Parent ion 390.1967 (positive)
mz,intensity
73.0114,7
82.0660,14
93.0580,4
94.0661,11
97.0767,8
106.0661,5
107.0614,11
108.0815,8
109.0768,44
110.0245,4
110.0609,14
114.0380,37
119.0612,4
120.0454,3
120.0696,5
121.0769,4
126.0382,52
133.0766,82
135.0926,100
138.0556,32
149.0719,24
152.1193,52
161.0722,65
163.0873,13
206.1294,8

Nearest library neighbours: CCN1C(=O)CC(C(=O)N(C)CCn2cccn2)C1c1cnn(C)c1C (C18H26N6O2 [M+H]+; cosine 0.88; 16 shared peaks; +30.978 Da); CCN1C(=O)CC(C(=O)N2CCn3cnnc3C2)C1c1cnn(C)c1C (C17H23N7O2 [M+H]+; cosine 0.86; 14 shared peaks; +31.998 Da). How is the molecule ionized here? [M+H]+. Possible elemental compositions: C11H29ClFN9OS (+1.5 ppm), C17H32N3O3PS (-2.0 ppm), C19H27N5O2S (+2.3 ppm), C12H27F3N7O2P (-5.6 ppm), C17H26F3N5S (+8.5 ppm); 77 CHNOPSFCl formulas within 10 ppm. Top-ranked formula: C19H27N5O2S. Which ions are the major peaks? 161.0722 C9H9N2O+; 152.1193 C8H14N3+; 135.0926 C8H11N2+; 133.0766 C8H9N2+; 126.0382 C6H8NS+. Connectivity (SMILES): CCN1C(=O)CC(C(=O)N(C)CCc2ncc(C)s2)C1c1cnn(C)c1C. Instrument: Bruker timsTOF Pro 2. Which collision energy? 60 eV. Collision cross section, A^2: 193.9.
